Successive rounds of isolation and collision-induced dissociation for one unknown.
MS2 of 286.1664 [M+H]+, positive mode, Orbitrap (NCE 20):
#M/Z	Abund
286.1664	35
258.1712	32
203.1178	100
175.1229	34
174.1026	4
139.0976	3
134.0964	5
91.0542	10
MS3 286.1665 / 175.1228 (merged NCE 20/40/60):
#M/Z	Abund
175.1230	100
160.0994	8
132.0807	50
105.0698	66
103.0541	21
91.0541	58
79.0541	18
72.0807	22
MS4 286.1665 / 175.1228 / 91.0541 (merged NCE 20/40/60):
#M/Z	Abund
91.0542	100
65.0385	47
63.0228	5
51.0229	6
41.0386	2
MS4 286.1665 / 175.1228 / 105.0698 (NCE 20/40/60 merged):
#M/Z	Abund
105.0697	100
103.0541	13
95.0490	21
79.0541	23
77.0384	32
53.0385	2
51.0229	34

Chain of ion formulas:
C15H20N5O+, minus C4H5N3O gives C11H15N2+, minus C4H8N2 gives C7H7+
C15H20N5O+, minus C4H5N3O gives C11H15N2+, minus C3H6N2 gives C8H9+
{"formula": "C15H19N5O", "smiles": "Cn1ncnc1CN1CCN(Cc2ccccc2)C(=O)C1"}
